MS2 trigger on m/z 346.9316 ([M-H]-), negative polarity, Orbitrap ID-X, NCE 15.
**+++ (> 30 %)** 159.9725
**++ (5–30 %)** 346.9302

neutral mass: 347.9391
precursor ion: C13H7Cl4N2O-
fragments: 159.9725 C6H4Cl2N-
formula: C13H8Cl4N2O
rdbe: 9
class: Benzenoids > Benzene and substituted derivatives > N-phenylureas
groups: urea, benzene ring, aryl chloride
smiles: O=C(Nc1cc(Cl)cc(Cl)c1)Nc1cc(Cl)cc(Cl)c1
name: 1,3-bis(3,5-dichlorophenyl)urea
